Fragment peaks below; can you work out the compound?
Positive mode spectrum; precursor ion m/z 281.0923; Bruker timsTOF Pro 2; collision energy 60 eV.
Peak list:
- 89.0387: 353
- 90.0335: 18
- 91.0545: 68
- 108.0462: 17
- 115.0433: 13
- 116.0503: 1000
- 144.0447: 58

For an [M+H]+ ion, the uncharged species has mass 281.0923 - 1.0073 = 280.0850 Da.
Of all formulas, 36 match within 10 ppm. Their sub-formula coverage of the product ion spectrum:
C16H12N2O3 +0.8 ppm, 100%
C9H12N8OS -1.6 ppm, 100%
C13H13FN2O4 -3.3 ppm, 100%
C11H13ClN6O +3.9 ppm, 100%
C10H13N6O2P +4.5 ppm, 100%
Rather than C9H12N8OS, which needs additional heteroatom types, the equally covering C16H12N2O3 is selected (+0.8 ppm, RDBE 12).
Here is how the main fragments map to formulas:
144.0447 C9H6NO+, loss of C7H7NO2
116.0503 C8H6N+, loss of C8H7NO3
89.0387 C7H5+, loss of C9H8N2O3
Pretty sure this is 4-(1H-indole-7-amido)benzoic acid, C16H12N2O3, SMILES O=C(O)c1ccc(NC(=O)c2cccc3cc[nH]c23)cc1.
